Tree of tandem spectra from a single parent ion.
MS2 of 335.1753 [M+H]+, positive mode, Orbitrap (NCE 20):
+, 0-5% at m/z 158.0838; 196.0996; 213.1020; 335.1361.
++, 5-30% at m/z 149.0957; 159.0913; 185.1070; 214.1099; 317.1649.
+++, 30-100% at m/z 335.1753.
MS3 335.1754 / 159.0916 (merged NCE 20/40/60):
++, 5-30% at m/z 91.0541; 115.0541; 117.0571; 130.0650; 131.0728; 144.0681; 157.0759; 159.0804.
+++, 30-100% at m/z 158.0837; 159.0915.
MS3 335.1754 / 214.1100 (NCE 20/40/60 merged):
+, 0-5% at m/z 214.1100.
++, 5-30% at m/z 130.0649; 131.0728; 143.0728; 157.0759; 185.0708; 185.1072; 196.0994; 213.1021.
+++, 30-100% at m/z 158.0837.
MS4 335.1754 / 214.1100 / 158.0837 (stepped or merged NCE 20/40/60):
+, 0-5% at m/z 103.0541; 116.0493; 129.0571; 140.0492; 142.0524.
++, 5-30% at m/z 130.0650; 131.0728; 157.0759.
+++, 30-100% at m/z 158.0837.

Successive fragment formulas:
C21H23N2O2+, minus C11H12O2 gives C10H11N2+
C21H23N2O2+, minus C8H9O gives C13H14N2O+, minus C3H4O gives C10H10N2+
Question: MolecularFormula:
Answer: C21H22N2O2
Question: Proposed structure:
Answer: Cc1ccc2cccc(NC(=O)C(C)Oc3ccc(C)c(C)c3)c2n1
